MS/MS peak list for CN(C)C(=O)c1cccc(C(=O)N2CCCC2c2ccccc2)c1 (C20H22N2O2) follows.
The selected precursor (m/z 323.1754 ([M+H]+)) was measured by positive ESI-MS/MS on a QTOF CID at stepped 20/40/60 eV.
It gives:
abundant, >30%: 176.072 [C10H10NO2+] / 323.176 [C20H23N2O2+]
less abundant, 5-30%: 91.055 [C7H7+] / 148.076 [C9H10NO+] / 131.086 [C10H11+] / 133.029 [C8H5O2+] / 120.082 [C8H10N+] / 103.019 [C7H3O+]
low abundance, <5%: 116.063 [C9H8+] / 193.098 [C10H13N2O2+] / 75.024 [C6H3+] / 129.070 [C10H9+] / 115.055 [C9H7+] / 105.035 [C7H5O+]
